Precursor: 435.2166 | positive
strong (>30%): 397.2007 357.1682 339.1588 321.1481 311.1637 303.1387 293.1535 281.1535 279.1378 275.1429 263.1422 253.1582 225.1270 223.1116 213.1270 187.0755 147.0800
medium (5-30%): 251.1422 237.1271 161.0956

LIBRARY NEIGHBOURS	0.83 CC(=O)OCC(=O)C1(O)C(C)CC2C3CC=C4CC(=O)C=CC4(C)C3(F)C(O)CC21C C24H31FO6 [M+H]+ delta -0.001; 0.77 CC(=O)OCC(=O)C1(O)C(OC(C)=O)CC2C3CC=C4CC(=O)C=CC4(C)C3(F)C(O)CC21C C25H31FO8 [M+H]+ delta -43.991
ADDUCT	[M+H]+
CANDIDATE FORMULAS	C16H34F3N4O2PS (+0.2 ppm), C20H33ClF2N4S (+2.5 ppm), C24H31FO6 (-2.6 ppm); 73 CHNOPSFCl formulas within 5 ppm
FORMULA	C24H31FO6
FRAGMENTS	397.2007 C24H29O5+, 339.1588 C21H23O4+, 321.1481 C21H21O3+, 311.1637 C20H23O3+, 293.1535 C20H21O2+, 225.1270 C16H17O+, 213.1270 C15H17O+, 147.0800 C10H11O+
CLASS	Steroids and steroid derivatives / Hydroxysteroids
NAME	Triamcinolone acetonide
SMILES	CC1(C)OC2CC3C4CCC5=CC(=O)C=CC5(C)C4(F)C(O)CC3(C)C2(C(=O)CO)O1
INSTRUMENT	Orbitrap ID-X
COLLISION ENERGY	NCE 20
